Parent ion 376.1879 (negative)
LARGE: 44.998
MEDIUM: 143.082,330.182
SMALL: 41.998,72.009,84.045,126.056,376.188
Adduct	[M+HCOO]-
Formula	C18H25N3O3
Fragments	330.182 C18H24N3O3-, 143.082 C6H11N2O2-
Smiles	Cc1ccc2c(c1)C(NC(=O)NCC1CCC(C(N)=O)O1)C(C)C2
Instrument	Orbitrap ID-X, MSn scans merged into one pseudo-MS2
Collision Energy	merged NCE 15/20/40/60
